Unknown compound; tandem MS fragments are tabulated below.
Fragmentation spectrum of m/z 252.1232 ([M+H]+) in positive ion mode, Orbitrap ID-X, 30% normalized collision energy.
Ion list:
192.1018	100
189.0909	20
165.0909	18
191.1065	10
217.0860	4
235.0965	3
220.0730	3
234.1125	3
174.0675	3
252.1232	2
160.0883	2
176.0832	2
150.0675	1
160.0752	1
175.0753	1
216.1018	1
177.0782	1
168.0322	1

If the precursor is [M+H]+, then M = 252.1232 - 1.0073 = 251.1159 Da.
Mass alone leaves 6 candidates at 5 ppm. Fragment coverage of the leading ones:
C13H17NO4 +0.7 ppm, 96%
C11H19F2NOS +1.5 ppm, 7%
C14H13N5 -4.7 ppm, 0%
C7H18N5O3P +4.8 ppm, 73%
In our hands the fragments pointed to C13H17NO4: +0.7 ppm, RDBE 6.
Explained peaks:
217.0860 C13H13O3+, loss of H5NO
192.1018 C11H14NO2+, loss of acetic acid (C2H4O2)
191.1065 C12H15O2+, loss of CH3NO2
189.0909 C12H13O2+, loss of CH5NO2
165.0909 C10H13O2+, loss of C3H5NO2
The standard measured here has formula C13H17NO4 and structure C(C(=O)O)C1NCCc2cc(OC)c(OC)cc21.
Chemical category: Organoheterocyclic compounds > Tetrahydroisoquinolines
